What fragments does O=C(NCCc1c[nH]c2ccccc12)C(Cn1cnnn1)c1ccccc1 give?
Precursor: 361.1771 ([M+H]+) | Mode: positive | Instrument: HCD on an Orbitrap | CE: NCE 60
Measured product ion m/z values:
peak_mz	I	ion
91.0540	8.2	C7H7+
115.0541	5.1	C9H7+
117.0697	18.9	C9H9+
120.0806	24.6	C8H10N+
130.0650	5.3	C9H8N+
143.0729	14.3	C10H9N+
144.0807	100.0	C10H10N+
154.0651	6.3	C11H8N+
